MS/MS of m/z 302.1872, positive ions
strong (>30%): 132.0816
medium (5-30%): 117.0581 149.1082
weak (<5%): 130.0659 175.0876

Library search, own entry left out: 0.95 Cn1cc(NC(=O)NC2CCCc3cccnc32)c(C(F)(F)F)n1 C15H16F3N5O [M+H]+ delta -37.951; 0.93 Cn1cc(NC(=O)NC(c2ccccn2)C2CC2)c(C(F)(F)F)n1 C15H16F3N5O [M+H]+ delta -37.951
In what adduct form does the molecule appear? [M+H]+
Formula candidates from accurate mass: C10H23N9S (+0.7 ppm), C15H28NO3P (-2.5 ppm), C17H23N3O2 (+3.0 ppm), C11H25F2N3O4 (-4.6 ppm); 16 CHNOPSFCl formulas within 10 ppm
So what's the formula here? C17H23N3O2
Q: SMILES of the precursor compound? O=C(NC1CCCc2cccnc21)NC1CC12CCOCC2
What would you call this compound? 3-{6-oxaspiro[2.5]octan-1-yl}-1-[(8R)-5,6,7,8-tetrahydroquinolin-8-yl]urea
MS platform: Bruker timsTOF Pro 2
Energy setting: 40 eV
CCS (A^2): 169.5
